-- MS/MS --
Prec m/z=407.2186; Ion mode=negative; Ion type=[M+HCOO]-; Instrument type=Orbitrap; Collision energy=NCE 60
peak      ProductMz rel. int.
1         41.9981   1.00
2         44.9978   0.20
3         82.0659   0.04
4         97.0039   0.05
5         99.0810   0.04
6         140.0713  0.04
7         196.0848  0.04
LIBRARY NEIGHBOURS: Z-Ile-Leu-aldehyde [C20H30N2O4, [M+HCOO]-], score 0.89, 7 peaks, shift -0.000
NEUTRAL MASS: 362.2206
FORMULA: C20H30N2O4
SMILES: CCCCC(C=O)NC(=O)C(CC(C)C)NC(=O)OCc1ccccc1
NAME: calpeptin
